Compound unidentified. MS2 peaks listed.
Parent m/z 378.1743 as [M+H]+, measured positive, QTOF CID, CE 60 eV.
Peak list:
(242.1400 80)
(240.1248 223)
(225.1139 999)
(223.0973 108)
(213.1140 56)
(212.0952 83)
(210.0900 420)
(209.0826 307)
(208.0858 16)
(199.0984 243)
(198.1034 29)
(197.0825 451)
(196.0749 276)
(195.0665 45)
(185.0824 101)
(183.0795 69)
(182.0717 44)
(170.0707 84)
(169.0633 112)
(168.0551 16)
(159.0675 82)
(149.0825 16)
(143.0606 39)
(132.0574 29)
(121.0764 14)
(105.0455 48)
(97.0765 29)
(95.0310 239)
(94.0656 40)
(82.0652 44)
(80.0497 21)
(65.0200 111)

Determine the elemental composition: C18H21F2N5O2. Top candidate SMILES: O=C(CCOCC(F)F)N1CCC(c2nccc(-c3cncnc3)n2)CC1.
